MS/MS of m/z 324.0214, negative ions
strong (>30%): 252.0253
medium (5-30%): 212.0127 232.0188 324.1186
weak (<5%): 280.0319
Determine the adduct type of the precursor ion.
[M-H]-
Write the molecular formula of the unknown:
C11H5F6N3O2
Precursor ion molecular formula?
C11H4F6N3O2-
Can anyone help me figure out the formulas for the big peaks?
280.0319 C10H4F6N3-
Please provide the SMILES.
O=C(O)c1nnn(-c2ccc(C(F)(F)F)cc2)c1C(F)(F)F
Identity:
5-(trifluoromethyl)-1-[4-(trifluoromethyl)phenyl]-1H-1,2,3-triazole-4-carboxylic acid
Instrument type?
Orbitrap ID-X
CE:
20% (normalized)
